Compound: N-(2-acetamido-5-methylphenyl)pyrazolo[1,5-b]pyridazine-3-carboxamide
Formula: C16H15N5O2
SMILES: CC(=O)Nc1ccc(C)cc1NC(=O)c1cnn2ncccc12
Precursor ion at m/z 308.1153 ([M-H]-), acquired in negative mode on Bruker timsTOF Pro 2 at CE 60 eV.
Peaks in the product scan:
mz	Relative	label
147.057	1000	C8H7N2O-
118.041	622	C6H4N3-
132.033	565
121.076	330	C7H9N2-
91.031	101
90.035	93
